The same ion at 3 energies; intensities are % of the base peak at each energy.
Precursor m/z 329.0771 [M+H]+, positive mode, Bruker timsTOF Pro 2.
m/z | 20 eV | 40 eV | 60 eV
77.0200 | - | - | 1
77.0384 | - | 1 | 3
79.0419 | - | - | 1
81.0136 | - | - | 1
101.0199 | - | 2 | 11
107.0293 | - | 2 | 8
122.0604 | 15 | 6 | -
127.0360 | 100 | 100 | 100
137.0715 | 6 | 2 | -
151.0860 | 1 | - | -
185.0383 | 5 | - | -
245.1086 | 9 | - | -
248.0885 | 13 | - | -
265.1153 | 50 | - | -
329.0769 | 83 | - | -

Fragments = 127.0360 C7H5F2+; 122.0604 C7H8NO+
Formula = C14H14F2N2O3S
Smiles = COc1cccc(CNS(=O)(=O)Cc2c(F)cccc2F)n1
